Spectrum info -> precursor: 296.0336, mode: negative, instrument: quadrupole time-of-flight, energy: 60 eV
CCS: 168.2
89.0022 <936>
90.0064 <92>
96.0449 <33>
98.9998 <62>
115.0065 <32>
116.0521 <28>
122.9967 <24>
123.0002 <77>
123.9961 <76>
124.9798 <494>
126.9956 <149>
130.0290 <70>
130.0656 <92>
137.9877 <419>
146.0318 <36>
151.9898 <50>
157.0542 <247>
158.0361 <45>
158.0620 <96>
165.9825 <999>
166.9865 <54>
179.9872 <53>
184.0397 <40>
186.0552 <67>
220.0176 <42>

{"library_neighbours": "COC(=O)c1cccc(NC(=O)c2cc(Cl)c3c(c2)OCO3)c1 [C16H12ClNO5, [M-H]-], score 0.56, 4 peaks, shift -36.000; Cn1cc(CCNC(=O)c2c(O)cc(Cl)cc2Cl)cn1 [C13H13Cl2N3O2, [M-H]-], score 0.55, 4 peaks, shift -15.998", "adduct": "[M-H]-", "neutral_mass": "297.0404", "candidate_formulas": "C13H12ClNO5 (+1.6 ppm), C10H17FNO2PS2 (-4.6 ppm), C14H13ClFNOS (+6.2 ppm); 57 CHNOPSFCl formulas within 10 ppm", "formula": "C13H12ClNO5", "fragments": "165.9825 C8H3ClO2-, 124.9798 C6H2ClO-, 89.0022 C6HO-", "smiles": "O=C(O)C1CCCN1C(=O)c1cc(Cl)c2c(c1)OCO2"}
